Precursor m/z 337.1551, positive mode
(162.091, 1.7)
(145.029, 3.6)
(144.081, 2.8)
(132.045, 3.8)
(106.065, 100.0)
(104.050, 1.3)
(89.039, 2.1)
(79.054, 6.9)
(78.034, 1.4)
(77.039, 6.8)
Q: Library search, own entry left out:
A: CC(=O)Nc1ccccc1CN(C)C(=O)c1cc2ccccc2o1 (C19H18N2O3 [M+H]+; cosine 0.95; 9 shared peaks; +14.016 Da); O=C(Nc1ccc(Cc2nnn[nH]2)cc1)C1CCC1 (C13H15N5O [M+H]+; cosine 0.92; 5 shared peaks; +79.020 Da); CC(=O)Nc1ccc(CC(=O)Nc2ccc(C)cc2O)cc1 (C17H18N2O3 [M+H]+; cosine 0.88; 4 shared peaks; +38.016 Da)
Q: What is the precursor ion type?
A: [M+H]+
Q: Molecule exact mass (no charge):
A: 336.1474
Q: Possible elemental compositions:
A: C20H20N2O3 (+1.3 ppm), C15H23F3N2OS (-1.5 ppm), C10H18F6N6 (-5.6 ppm), C9H22F2N4O7 (+6.4 ppm); 53 CHNOPSFCl formulas within 10 ppm
Q: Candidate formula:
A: C20H20N2O3
Q: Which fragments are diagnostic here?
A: 77.039 = phenyl
Q: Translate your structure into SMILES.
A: CCC(=O)Nc1ccccc1CN(C)C(=O)c1cc2ccccc2o1
Q: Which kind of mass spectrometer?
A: Bruker timsTOF Pro 2
Q: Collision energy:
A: 60 eV
Q: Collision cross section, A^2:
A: 182.0
